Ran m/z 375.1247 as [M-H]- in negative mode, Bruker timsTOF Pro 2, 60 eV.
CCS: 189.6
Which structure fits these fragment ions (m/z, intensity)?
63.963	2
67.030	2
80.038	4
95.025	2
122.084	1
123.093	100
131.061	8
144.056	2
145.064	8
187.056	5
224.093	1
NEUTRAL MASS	376.1318
PRECURSOR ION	C16H19N6O3S-
FRAGMENTS	123.093 C7H11N2-; 80.038 C4H4N2-
FORMULA	C16H20N6O3S
RDBE	10
GROUPS	aniline nitrogen; sulfonamide; benzene ring; imidazole
SMILES	Cc1c(NS(=O)(=O)c2cn(CC(C)C)cn2)cccc1-n1cn[nH]c1=O
